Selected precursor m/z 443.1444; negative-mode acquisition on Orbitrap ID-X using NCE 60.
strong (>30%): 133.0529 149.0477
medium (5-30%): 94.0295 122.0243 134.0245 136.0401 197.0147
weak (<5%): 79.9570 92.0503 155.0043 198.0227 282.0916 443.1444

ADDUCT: [M-H]-
NEUTRAL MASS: 444.1501
FORMULA: C18H28N4O5S2
FRAGMENTS: 282.0916 C12H16N3O3S-, 92.0503 C6H6N-, 79.9570 O3S-
SMILES: CC(=O)Nc1ccc(S(=O)(=O)N2CCN(S(=O)(=O)N3CCCCCC3)CC2)cc1
